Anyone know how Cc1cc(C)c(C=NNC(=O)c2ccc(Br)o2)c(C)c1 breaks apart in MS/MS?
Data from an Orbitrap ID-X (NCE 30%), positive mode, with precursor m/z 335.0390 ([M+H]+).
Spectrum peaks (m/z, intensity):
119.0853, 6%
131.0727, 80%
146.0963, 100%
159.9391, 24%
172.9233, 25%
189.1023, 10%
189.9499, 75%
214.9454, 39%
255.1132, 2%
335.0401, 14%
